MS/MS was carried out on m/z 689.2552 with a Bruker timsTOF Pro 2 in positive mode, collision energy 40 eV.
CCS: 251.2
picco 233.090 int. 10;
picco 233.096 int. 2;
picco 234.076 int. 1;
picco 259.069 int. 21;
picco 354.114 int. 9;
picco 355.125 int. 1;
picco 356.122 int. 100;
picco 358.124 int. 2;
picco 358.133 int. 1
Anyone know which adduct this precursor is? [2M+Na]+. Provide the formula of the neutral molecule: C16H19N3O5. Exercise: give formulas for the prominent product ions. 356.122 C16H19N3NaO5+; 259.069 C11H12N2NaO4+; 233.090 C10H14N2NaO3+. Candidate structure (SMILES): O=C(CN1C(=O)C2CCCCC2C1=O)NC(=O)NCc1ccco1. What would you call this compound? 3-[2-(1,3-dioxo-octahydro-1H-isoindol-2-yl)acetyl]-1-[(furan-2-yl)methyl]urea.
